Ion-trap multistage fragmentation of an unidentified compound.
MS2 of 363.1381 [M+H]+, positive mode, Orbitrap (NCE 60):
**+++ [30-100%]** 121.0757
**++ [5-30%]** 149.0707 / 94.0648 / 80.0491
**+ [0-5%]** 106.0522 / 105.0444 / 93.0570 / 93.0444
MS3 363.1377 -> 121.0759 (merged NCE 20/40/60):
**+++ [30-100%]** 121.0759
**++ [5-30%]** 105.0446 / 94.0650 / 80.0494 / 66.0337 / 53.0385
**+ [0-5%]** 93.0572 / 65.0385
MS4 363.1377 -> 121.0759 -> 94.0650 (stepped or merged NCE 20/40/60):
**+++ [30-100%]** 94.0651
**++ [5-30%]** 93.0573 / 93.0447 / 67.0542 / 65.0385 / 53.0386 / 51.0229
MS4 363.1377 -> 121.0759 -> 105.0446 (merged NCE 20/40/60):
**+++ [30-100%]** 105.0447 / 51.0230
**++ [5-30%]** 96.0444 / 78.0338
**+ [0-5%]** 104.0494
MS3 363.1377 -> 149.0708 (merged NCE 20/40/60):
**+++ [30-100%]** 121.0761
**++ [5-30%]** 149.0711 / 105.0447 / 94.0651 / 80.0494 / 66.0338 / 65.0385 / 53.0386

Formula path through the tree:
C18H21ClFN4O+ -(C11H12ClFN2O)-> C7H9N2+ -(CHN)-> C6H8N+
C18H21ClFN4O+ -(C11H12ClFN2O)-> C7H9N2+ -(CH4)-> C6H5N2+
C18H21ClFN4O+ -(C10H12ClFN2)-> C8H9N2O+
Question: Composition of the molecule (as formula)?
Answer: C18H20ClFN4O
Question: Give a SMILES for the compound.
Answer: C1(c2c(C(=O)NC3CCN(c4ccc(Cl)c(F)c4)C3)cnn2C)CC1
Question: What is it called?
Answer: N-[1-(4-chloro-3-fluorophenyl)pyrrolidin-3-yl]-5-cyclopropyl-1-methyl-1H-pyrazole-4-carboxamide
